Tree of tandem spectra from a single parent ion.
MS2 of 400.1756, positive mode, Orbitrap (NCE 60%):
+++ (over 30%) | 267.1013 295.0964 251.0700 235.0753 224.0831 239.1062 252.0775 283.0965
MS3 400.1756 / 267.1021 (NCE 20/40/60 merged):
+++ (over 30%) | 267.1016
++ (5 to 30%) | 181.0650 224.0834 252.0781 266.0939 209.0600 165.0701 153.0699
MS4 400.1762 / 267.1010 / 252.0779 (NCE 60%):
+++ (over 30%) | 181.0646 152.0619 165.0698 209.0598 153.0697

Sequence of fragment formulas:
C22H26NO6+, minus C5H11NO3 gives C17H15O3+, minus CH3 gives C16H12O3+
What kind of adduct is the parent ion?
[M+H]+
Identify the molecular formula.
C22H25NO6
Natural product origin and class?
Alkaloids / Tyrosine alkaloids
SMILES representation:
C1(NC(C)=O)CCc2cc(OC)c(OC)c(OC)c2-c2ccc(OC)c(=O)cc21
Record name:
colchicine
